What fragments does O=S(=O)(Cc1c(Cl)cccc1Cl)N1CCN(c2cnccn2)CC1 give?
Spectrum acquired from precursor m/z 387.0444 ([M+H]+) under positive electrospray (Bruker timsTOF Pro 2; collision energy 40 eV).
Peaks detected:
{95.061, 2}
{96.056, 4} = C4H6N3+
{108.057, 4}
{109.064, 7}
{120.057, 6}
{122.072, 10} = C6H8N3+
{123.080, 37}
{135.080, 2}
{136.088, 19} = C7H10N3+
{158.977, 100}
{163.099, 9} = C8H11N4+
{164.106, 22}
